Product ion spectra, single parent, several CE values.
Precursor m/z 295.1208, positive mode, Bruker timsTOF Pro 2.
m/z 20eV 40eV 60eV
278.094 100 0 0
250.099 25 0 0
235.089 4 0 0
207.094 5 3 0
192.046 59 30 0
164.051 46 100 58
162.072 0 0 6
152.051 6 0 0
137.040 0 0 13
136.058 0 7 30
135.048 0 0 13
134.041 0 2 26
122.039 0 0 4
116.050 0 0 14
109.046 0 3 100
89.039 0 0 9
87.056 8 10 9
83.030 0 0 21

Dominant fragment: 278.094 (C13H13FN3O3+) at low energy, 109.046 (C7H6F+) at high energy.
Ion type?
[M+H]+
Can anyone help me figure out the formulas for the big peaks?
278.094 C13H13FN3O3+, 250.099 C12H13FN3O2+, 192.046 C10H7FNO2+, 164.051 C9H7FNO+, 137.040 C8H6FO+, 135.048 C8H6FN+, 134.041 C8H5FN+, 116.050 C8H6N+
What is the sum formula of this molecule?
C13H15FN4O3
Structure, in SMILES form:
Cc1c(F)cc(C(N)=O)cc1NCC(=O)N1CCNC1=O
